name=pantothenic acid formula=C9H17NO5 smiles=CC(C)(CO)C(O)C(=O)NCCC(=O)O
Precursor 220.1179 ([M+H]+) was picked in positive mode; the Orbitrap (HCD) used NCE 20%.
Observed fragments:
90.0546 100 C3H8NO2+
202.1072 34 C9H16NO4+
184.0966 26 C9H14NO3+
220.1178 24 C9H18NO5+
116.0339 16 C4H6NO3+
124.0754 8 C7H10NO+
103.0750 7 C5H11O2+
72.0440 6 C3H6NO+
85.0644 6 C5H9O+
142.0861 5 C7H12NO2+
98.0234 4 C4H4NO2+
69.0695 3 C5H9+
174.1123 3 C8H16NO3+
95.0488 3 C6H7O+
166.0861 3 C9H12NO2+
160.0966 2 C7H14NO3+
